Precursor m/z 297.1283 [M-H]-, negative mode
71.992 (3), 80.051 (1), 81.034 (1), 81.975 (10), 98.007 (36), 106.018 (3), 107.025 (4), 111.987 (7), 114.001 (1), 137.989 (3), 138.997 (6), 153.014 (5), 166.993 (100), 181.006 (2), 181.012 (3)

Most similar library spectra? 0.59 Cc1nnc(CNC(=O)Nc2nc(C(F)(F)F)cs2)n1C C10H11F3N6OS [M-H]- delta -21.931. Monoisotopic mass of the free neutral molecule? 298.1351. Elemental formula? C14H22N2O3S. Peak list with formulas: 166.993 C6H3N2O2S-, 98.007 C4H4NS-, 81.975 C3NS-. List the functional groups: amide; alcohol. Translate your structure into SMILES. CCOC1CC(O)(CNC(=O)c2csnc2C)C1(C)C. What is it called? N-[(3-ethoxy-1-hydroxy-2,2-dimethylcyclobutyl)methyl]-3-methyl-1,2-thiazole-4-carboxamide. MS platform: Bruker timsTOF Pro 2. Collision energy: 60 eV. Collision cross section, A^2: 174.3.
